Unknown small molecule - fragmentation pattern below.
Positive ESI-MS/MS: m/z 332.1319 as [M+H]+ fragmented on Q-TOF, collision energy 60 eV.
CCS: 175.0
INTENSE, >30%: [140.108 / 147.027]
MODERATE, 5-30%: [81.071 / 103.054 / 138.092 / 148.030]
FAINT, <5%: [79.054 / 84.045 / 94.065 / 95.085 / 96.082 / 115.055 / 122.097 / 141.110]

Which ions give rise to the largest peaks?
147.027 C9H7S+, 140.108 C8H14NO+, 138.092 C8H12NO+, 122.097 C8H12N+, 103.054 C8H7+, 84.045 C4H6NO+, 81.071 C6H9+
Which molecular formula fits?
C18H21NO3S
Number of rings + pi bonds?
9
What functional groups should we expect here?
carboxylic acid; amide; benzene ring; piperidine; thiophene
2D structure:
O=C(O)CCC1CCCCN1C(=O)Cc1csc2ccccc12
